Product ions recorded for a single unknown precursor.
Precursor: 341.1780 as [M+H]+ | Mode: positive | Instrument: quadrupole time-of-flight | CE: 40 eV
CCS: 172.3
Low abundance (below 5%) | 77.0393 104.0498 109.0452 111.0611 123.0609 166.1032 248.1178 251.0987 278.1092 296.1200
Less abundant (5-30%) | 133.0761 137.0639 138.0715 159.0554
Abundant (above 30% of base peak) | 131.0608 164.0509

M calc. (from [M+H]+): 341.1780 - 1.0073 = 340.1707 Da
Elemental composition C19H21FN4O (+2.3 ppm, RDBE 11), picked from 42 formulas within 10 ppm.
MS2 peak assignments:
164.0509 C9H7FNO+, loss of C10H15N3
159.0554 C9H7N2O+, loss of C10H15FN2
138.0715 C8H9FN+, loss of C11H13N3O
137.0639 C8H8FN+, loss of C11H14N3O
131.0608 C8H7N2+, loss of C11H15FN2O
Proposed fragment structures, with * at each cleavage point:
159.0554 *C(=O)Cc1n[nH]c2ccccc12
131.0608 *Cc1n[nH]c2ccccc12
The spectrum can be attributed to N-({4-[(dimethylamino)methyl]-3-fluorophenyl}methyl)-2-(1H-indazol-3-yl)acetamide, C19H21FN4O, c1c(CNC(=O)Cc2n[nH]c3ccccc23)ccc(CN(C)C)c1F.
